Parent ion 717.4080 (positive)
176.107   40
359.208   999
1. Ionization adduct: [2M+H]+
2. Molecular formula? C19H26N4O3
3. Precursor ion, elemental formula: C38H53N8O6+
4. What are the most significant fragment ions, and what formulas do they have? 359.208 C19H27N4O3+, 176.107 C11H14NO+
5. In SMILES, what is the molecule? Cc1noc(C2(NC(=O)c3ccc(CCN(C)C)cc3)CCOCC2)n1
6. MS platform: Bruker timsTOF Pro 2
7. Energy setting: 40 eV
8. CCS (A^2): 261.2
